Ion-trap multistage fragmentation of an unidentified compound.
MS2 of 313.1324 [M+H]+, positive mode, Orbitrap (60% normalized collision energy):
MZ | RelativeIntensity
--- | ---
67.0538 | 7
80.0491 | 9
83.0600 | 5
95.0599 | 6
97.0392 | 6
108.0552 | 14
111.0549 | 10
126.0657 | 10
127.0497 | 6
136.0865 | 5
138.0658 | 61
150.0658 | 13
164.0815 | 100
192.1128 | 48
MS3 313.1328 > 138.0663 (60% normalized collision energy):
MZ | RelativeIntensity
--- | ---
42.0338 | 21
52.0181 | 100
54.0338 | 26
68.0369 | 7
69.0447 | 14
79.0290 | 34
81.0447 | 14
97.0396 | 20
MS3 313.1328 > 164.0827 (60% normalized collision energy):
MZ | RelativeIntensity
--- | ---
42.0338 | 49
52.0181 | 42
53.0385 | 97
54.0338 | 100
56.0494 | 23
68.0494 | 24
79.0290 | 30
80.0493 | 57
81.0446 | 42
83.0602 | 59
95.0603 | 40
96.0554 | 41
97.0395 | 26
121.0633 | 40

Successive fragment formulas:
C13H21N4O3S+ -(C7H13NO2S)-> C6H8N3O+
C13H21N4O3S+ -(C5H11NO2S)-> C8H10N3O+
formula	C13H20N4O3S
smiles	COc1nccnc1N1CCCC(NS(=O)(=O)C2CC2)C1
